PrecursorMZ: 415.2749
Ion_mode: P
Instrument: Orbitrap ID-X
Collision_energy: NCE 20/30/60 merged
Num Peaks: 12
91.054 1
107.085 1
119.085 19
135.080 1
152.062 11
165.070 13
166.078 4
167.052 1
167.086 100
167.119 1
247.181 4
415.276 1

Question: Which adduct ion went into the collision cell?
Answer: [M+H]+
Question: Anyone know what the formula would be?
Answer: C28H34N2O
Question: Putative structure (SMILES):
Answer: c1ccc(CCCN2CCN(CCOC(c3ccccc3)c3ccccc3)CC2)cc1
